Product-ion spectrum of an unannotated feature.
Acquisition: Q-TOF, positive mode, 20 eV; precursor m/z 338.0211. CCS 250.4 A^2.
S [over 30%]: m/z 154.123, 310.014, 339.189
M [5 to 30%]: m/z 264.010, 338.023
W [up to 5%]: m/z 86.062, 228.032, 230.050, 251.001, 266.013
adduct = [M+H]+
neutral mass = 337.0133
precursor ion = C13H10Cl2N5O2+
formula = C13H9Cl2N5O2
rdbe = 11
groups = carboxylic acid; benzene ring; imidazole; aryl chloride
smiles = O=C(O)Cn1cc(C=C(Cl)c2nc3cc(Cl)ccc3[nH]2)nn1
